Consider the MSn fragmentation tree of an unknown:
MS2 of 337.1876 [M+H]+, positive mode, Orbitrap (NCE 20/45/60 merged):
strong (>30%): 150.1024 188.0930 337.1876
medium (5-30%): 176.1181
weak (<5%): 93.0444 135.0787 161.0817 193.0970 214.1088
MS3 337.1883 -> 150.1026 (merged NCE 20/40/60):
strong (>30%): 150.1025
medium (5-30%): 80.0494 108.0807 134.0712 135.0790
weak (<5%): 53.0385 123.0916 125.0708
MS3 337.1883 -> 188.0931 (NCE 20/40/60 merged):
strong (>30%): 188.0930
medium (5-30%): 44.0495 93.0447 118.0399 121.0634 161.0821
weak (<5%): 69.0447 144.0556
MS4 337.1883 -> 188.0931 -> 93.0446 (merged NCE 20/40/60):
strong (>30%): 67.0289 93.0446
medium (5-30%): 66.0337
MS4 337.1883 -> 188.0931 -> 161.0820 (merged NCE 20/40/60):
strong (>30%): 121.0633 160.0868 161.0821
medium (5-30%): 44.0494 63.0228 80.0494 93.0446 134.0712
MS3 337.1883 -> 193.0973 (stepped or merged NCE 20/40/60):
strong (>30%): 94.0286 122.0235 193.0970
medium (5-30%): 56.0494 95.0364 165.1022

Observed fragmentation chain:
C17H21N8+ -(C9H9N5)-> C8H12N3+
C17H21N8+ -(C8H11N3)-> C9H10N5+ -(C4H5N3)-> C5H5N2+
C17H21N8+ -(C8H11N3)-> C9H10N5+ -(CHN)-> C8H9N4+
1. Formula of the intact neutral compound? C17H20N8
2. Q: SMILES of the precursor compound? N1(c2ncc(CC)cn2)CCN(c2cc(-n3cccn3)ncn2)CC1
